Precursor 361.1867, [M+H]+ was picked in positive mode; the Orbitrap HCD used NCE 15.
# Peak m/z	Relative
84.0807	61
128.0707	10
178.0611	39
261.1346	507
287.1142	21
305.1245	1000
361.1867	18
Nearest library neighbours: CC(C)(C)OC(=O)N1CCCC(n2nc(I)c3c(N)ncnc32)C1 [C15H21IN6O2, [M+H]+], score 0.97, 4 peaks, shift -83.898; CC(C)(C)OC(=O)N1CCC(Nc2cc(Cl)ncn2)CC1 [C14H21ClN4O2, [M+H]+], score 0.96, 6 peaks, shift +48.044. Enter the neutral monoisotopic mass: 360.1798. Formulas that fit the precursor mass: C18H24N4O4 (-0.9 ppm), C11H21FN10O3 (+3.4 ppm), C11H29FN6O2S2 (+4.7 ppm), C14H31F2N2O2PS (-4.9 ppm); 31 CHNOPSFCl formulas within 5 ppm. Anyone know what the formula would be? C18H24N4O4. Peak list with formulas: 305.1245 C14H17N4O4+, 261.1346 C13H17N4O2+, 178.0611 C8H8N3O2+, 84.0807 C5H10N+. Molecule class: Organoheterocyclic compounds > Piperidines > Piperidinecarboxylic acids and derivatives. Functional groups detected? carbamate; pyridine; piperidine. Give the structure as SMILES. CC(C)(C)OC(=O)N1CCC(OCc2nc(-c3ccncc3)no2)CC1.
